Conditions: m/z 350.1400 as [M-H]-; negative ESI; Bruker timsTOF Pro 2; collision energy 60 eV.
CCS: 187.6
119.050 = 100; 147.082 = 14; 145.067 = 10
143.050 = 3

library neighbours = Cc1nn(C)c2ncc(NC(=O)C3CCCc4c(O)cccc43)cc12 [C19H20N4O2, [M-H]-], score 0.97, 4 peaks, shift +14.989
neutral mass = 351.1471
formula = C21H21NO4
fragments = 147.082 C10H11O-, 145.067 C10H9O-, 143.050 C10H7O-, 119.050 C8H7O-
groups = amide; phenol; benzene ring
smiles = Oc1cccc2c1CCCC2C(=O)NC1(c2ccc3c(c2)OCO3)CC1
